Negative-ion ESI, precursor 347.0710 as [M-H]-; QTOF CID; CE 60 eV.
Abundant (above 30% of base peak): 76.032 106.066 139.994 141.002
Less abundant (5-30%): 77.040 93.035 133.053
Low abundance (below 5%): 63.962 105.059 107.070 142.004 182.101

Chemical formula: C16H16N2O5S. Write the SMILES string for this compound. CNC(=O)c1ccc(S(=O)(=O)Nc2cccc(CC(=O)O)c2)cc1.
